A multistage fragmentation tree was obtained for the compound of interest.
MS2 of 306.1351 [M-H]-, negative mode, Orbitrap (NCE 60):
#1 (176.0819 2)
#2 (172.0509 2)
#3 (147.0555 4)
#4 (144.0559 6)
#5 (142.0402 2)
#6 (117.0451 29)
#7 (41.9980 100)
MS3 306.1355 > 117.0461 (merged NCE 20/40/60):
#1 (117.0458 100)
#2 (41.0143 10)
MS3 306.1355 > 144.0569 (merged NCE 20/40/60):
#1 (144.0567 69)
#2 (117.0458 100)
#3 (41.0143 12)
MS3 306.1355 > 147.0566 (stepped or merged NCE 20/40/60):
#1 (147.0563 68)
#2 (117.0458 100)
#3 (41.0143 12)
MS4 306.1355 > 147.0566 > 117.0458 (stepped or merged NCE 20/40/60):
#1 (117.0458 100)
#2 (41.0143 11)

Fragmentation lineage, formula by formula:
C17H16N5O- -(C10H11N3O)-> C7H5N2-
C17H16N5O- -(C9H10N2O)-> C8H6N3-
C17H16N5O- -(C9H9N3)-> C8H7N2O- -(CH2O)-> C7H5N2-
1. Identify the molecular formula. C17H17N5O
2. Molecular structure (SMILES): N(Cc1nc2ccccc2[nH]1)C(=O)c1cc(C)nc(C2CC2)n1
